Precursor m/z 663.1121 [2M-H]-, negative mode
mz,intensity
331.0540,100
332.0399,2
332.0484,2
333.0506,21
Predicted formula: C13H17ClN2O4S
Instrument: Bruker timsTOF Pro 2
Energy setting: 20 eV
CCS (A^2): 244.2
